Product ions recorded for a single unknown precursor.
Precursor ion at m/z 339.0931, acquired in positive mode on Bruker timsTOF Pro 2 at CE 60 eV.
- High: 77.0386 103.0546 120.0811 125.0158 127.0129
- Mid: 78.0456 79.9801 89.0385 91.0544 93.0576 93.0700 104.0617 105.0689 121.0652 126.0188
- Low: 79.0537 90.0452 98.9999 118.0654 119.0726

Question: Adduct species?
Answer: [M+H]+
Question: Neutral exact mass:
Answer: 338.0856
Question: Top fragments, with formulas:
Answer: 125.0158 C7H6Cl+, 120.0811 C8H10N+, 104.0617 C8H8+, 103.0546 C8H7+, 77.0386 C6H5+
Question: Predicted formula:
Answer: C16H19ClN2O2S
Question: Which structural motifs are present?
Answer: tertiary amine, sulfonamide, benzene ring, aryl chloride
Question: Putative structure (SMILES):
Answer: N(C)(Cc1ccccc1Cl)C(C)c1ccc(S(N)(=O)=O)cc1
